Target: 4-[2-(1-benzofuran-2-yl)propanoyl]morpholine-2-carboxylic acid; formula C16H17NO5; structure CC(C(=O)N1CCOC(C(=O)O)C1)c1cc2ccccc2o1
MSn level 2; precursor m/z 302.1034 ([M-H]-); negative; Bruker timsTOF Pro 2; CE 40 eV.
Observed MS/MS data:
106.042 2
130.051 100 [C5H8NO3-]
143.051 6 [C10H7O-]
145.067 47 [C10H9O-]
Collision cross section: 175.3
